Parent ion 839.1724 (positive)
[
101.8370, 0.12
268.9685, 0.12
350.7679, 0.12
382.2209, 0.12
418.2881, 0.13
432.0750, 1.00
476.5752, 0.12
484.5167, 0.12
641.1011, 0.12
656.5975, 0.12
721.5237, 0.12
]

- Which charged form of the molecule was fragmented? [2M+Na]+
- Empirical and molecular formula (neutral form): C19H21ClN2O4S
- MS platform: Bruker timsTOF Pro 2
- Collision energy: 60 eV
- Collision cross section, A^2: 251.1
